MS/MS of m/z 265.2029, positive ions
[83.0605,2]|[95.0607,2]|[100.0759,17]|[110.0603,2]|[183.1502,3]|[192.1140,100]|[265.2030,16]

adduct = [M+H]+
candidate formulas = C14H24N4O (+2.3 ppm), C13H28O5 (+7.4 ppm), C7H21FN10 (+8.2 ppm); 6 CHNOPSFCl formulas within 10 ppm
formula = C14H24N4O
fragments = 192.1140 C10H14N3O+, 183.1502 C10H19N2O+, 100.0759 C5H10NO+
smiles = C(=O)(N1CCC(n2cc(C)cn2)CC1)N(C)C(C)C
instrument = Bruker timsTOF Pro 2
collision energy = 20 eV
ccs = 161.3
